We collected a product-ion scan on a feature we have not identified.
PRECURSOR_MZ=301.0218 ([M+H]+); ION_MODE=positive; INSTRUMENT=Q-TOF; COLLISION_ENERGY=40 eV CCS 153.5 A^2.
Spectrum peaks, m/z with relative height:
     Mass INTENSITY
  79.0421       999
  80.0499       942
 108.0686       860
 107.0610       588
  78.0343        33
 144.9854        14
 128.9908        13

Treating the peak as [M+H]+ leaves a neutral of 301.0218 - 1.0073 = 300.0145 Da.
78 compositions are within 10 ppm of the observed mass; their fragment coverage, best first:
C10H9N2O7P -0.7 ppm, 100%
C11H9ClN2O6 -1.3 ppm, 100%
C13H8N4OS2 +1.9 ppm, 100%
C12H10ClFN2O2S +3.2 ppm, 100%
Coverage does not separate C12H10ClFN2O2S from C10H9N2O7P; the formula is C12H10ClFN2O2S (+3.2 ppm, RDBE 8).
Identify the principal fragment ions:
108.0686 C6H8N2+, loss of C6H3ClFO2S
80.0499 C5H6N+, loss of C7H5ClFNO2S
79.0421 C5H5N+, loss of C7H6ClFNO2S
78.0343 C5H4N+, loss of C7H7ClFNO2S
Structure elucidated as CN(c1ccccn1)S(=O)(=O)c1ccc(F)cc1Cl; its formula is C12H10ClFN2O2S.
